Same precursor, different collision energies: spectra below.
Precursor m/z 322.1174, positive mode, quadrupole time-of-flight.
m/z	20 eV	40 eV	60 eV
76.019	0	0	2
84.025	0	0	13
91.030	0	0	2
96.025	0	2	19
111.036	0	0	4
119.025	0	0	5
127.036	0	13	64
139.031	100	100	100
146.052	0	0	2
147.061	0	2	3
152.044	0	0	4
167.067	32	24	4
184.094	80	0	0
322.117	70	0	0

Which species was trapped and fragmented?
[M+H]+
What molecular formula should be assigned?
C16H14F3N3O
Deduced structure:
O=C(Nc1cncc(F)c1)N1CCCC1c1ccc(F)cc1F
